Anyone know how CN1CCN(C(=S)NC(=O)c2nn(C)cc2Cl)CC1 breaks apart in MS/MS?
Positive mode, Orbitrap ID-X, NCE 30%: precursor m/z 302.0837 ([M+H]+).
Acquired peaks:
tall (above 30% of base peak) | 101.1069 [C5H13N2+] 143.0633 [C6H11N2S+]
medium (5-30%) | 143.0004 [C5H4ClN2O+]
short (below 5%) | 62.0182
